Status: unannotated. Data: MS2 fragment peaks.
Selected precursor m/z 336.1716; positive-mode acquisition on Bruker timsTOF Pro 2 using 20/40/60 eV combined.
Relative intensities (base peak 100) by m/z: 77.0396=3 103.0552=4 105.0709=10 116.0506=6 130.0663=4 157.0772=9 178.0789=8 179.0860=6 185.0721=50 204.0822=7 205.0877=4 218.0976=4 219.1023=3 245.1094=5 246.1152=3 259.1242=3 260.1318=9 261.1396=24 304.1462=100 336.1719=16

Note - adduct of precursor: [M+H]+. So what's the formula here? C20H21N3O2. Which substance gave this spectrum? N-{[3-(methoxymethyl)phenyl]methyl}-4-(5-methyl-1H-pyrazol-1-yl)benzamide. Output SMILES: COCc1cccc(CNC(=O)c2ccc(-n3nccc3C)cc2)c1.
